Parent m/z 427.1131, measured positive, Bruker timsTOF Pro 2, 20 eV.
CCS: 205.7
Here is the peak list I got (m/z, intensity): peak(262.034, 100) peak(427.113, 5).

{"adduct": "[M+H]+", "formula": "C22H19FN2O4S", "fragments": "262.034 C13H9FNO2S+", "groups": "amide, phenol, benzene ring, thiophene, aryl fluoride", "smiles": "c1(C(=O)N2CCOc3cc(O)ccc3C2)sc(NC(=O)c2cccc(F)c2)cc1C"}
